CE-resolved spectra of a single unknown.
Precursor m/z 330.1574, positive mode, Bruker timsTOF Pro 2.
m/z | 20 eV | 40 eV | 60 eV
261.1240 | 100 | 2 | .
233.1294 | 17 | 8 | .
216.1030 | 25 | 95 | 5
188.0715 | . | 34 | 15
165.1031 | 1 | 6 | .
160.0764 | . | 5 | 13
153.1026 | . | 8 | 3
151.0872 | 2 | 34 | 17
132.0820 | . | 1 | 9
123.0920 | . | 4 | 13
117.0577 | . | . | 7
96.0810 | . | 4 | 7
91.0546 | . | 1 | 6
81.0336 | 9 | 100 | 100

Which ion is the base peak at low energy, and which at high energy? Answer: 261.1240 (C14H17N2O3+) and 81.0336 (C5H5O+), respectively.
1. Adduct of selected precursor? [M+H]+
2. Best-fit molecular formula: C16H19N5O3
3. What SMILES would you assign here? CN1CC2C(CCCN2C(=O)c2ccc(Cn3ccnn3)o2)C1=O
